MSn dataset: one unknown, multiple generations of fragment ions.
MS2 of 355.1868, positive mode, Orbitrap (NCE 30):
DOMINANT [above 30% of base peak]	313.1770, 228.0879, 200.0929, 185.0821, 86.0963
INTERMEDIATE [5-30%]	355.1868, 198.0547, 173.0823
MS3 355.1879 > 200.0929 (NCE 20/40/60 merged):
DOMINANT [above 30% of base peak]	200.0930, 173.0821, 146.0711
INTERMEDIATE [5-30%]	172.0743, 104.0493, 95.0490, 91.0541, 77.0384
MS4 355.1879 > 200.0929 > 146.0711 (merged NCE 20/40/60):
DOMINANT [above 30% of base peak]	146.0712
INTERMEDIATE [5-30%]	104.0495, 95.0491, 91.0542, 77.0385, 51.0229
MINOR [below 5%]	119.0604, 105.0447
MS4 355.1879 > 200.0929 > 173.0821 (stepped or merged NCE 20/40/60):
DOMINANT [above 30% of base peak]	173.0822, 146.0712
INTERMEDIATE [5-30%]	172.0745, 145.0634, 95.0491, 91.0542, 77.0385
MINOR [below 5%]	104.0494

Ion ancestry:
C18H23N6O2+ -(C8H13NO2)-> C10H10N5+ -(C2H2N2)-> C8H8N3+
C18H23N6O2+ -(C8H13NO2)-> C10H10N5+ -(CHN)-> C9H9N4+
Adduct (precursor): [M+H]+
What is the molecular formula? C18H22N6O2
Structure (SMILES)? O=C(C)NC(CC(C)C)c1nc(Cc2nncn2-c2ccccc2)no1
